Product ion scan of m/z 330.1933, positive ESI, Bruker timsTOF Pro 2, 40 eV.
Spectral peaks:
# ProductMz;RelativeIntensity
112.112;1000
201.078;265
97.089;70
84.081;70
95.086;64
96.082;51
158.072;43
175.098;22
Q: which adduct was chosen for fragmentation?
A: [M+H]+
Q: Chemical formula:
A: C17H23N5O2
Q: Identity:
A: 2-(2-hydroxypropan-2-yl)-N-{[2-(1H-pyrazol-1-yl)pyridin-4-yl]methyl}pyrrolidine-1-carboxamide
Q: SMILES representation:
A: CC(C)(O)C1CCCN1C(=O)NCc1ccnc(-n2cccn2)c1
